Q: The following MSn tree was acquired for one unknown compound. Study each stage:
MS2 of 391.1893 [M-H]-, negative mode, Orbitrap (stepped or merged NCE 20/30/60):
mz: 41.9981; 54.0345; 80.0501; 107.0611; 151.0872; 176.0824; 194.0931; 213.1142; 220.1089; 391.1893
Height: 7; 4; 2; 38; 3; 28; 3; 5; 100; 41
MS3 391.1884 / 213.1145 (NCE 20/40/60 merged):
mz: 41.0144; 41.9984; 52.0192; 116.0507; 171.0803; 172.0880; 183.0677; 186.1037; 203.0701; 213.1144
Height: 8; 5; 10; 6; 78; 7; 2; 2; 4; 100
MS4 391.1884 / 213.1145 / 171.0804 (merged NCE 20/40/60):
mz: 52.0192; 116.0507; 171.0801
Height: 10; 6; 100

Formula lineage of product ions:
C21H23N6O2-, minus C9H10N2O2 gives C12H13N4-, minus C2H4N gives C10H9N3-
formula: C21H24N6O2
smiles: CC1Cc2c(C(=O)N3CCn4c(Cc5ccccc5)nnc4C3)n[nH]c2C(C)O1
